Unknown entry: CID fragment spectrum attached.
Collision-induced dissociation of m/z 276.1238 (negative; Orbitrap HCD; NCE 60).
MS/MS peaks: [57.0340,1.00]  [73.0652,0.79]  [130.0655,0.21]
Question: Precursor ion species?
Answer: [M-H]-
Question: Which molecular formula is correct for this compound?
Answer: C15H19NO4
Question: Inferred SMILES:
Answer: CC(C)(C)OC(=O)N1CCc2ccccc2C1C(=O)O
